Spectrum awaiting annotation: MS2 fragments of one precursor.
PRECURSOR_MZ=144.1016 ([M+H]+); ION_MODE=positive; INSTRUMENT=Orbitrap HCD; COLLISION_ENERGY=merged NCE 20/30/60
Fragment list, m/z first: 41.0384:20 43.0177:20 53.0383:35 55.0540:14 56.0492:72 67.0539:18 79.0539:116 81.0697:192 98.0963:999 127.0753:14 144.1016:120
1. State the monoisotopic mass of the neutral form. 143.0946
2. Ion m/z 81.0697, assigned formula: C6H9+
3. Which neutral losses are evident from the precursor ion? CH2O2 (formic acid (or H2O + CO)) to 98.0963; C4H8O2 (C4H8O2) to 56.0492
4. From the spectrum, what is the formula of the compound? C7H13NO2
5. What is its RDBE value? 2
6. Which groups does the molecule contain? carboxylic acid, primary amine
7. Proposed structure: NC1(C(=O)O)CCCCC1
8. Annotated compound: 1-Aminocyclohexanecarboxylic acid
